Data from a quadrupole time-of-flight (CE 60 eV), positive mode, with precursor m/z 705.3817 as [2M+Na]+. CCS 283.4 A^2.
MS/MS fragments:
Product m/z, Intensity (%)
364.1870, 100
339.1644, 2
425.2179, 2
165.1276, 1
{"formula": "C17H23N7O", "smiles": "CCCc1cc(NC2CCOC2c2nccn2CC)n2ncnc2n1"}
